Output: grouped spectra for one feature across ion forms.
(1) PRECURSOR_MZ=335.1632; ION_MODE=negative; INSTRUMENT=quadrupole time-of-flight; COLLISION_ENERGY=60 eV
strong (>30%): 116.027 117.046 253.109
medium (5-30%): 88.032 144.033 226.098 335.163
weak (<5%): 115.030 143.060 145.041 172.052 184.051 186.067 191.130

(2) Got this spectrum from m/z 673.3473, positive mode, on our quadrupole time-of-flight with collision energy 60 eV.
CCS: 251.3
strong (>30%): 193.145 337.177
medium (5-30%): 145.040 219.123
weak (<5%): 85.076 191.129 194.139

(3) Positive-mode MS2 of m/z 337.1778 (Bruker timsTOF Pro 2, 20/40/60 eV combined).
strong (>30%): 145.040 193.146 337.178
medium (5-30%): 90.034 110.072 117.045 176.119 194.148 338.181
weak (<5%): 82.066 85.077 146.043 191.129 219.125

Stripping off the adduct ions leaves 336.1705 from 335.1632 as [M-H]-, 336.1700 from 673.3473 as [2M+H]+, 336.1705 from 337.1778 as [M+H]+.
- Molecular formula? C18H20N6O
- List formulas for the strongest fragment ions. from the [M+H]+ precursor, 193.146 C10H17N4+; 176.119 C10H14N3+; 145.040 C8H5N2O+; 110.072 C5H8N3+; 90.034 C6H4N+
- Elucidated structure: O=C(c1n[nH]c2ccccc12)N1CCC(c2nnc3n2CCC3)CC1
